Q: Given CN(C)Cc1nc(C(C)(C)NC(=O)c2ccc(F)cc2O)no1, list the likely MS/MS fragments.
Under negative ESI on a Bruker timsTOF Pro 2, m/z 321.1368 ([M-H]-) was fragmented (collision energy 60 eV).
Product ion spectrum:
68.003 52 C2N2O-
82.016 4 C3H2N2O-
91.019 5 C6H3O-
111.025 10 C6H4FO-
121.064 2
126.068 100
136.019 4
CCS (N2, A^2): 175.7
